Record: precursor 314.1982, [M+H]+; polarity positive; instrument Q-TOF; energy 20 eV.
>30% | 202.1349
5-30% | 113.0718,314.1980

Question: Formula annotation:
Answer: C17H23N5O
Question: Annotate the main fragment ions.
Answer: 202.1349 C12H16N3+, 113.0718 C5H9N2O+
Question: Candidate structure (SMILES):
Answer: O=C(NC1CCNC1)N1CCN(c2cccc3[nH]ccc23)CC1
